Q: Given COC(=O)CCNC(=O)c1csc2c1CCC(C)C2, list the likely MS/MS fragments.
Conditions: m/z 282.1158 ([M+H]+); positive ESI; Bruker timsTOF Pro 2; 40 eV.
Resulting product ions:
m/z,intensità
91.0545,23
97.0115,39
105.0704,38
111.0268,21
115.0546,34
117.0708,96
123.0265,48
136.0346,25
149.0426,51
151.0582,157
179.0531,1000
181.0492,54
